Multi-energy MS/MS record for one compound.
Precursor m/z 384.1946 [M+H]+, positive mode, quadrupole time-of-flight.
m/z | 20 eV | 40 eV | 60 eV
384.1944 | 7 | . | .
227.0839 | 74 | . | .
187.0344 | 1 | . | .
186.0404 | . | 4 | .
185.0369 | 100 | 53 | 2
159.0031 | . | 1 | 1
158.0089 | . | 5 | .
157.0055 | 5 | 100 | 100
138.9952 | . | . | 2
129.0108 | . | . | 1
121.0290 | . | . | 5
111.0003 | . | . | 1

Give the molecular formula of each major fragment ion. 227.0839 C12H16ClO2+; 185.0369 C9H10ClO2+. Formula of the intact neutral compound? C20H30ClNO4. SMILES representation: CCCOc1c(Cl)cc(CN2CCOC3(CCOCC3)C2)cc1OCC.
